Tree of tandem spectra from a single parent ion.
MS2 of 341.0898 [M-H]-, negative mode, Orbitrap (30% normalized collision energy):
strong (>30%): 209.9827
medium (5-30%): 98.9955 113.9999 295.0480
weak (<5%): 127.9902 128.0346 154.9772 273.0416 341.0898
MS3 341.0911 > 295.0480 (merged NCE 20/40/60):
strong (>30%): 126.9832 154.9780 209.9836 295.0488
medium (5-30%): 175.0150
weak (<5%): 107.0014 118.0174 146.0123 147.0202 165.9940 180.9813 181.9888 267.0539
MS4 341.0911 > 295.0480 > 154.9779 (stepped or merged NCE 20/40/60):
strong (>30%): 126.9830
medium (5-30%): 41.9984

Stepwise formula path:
C15H18ClN2O5- -(C2H6O)-> C13H12ClN2O4- -(C7H10NO2)-> C6H2ClNO2-
1. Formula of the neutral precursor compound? C15H19ClN2O5
2. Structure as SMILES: CCOC(=O)CNC(=O)c1cnc(OC2CCOCC2)c(Cl)c1
